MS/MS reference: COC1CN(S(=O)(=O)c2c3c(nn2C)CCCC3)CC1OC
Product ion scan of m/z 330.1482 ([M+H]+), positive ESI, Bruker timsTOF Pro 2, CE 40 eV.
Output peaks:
| mass | I |
| ---: | ---: |
| 93.0452 | 414 |
| 94.0659 | 448 |
| 98.0607 | 999 |
| 121.0768 | 398 |
| 135.0923 | 942 |
| 136.1000 | 665 |
| 137.1077 | 573 |
| 199.0543 | 474 |
Ion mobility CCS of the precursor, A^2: 169.7
